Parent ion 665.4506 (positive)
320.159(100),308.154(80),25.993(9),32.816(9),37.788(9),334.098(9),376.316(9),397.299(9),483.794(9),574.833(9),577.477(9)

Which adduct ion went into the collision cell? [2M+H]+
Formula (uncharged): C18H28N4O2
Count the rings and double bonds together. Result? 7
Instrument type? Bruker timsTOF Pro 2
CE: 20 eV
CCS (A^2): 262.0
